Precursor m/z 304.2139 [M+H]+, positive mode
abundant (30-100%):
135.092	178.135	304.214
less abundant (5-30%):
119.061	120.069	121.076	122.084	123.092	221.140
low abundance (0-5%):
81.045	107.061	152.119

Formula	C16H25N5O
Fragments	178.135 C10H16N3+; 135.092 C8H11N2+; 123.092 C7H11N2+; 122.084 C7H10N2+; 121.076 C7H9N2+
Smiles	CC(NCC1CCCn2ccnc21)c1nc(C(C)(C)C)no1
Name	[1-(3-tert-butyl-1,2,4-oxadiazol-5-yl)ethyl]({5H,6H,7H,8H-imidazo[1,2-a]pyridin-8-yl}methyl)amine
Instrument	Bruker timsTOF Pro 2
Collision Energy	stepped 20/40/60 eV
Ccs	171.9
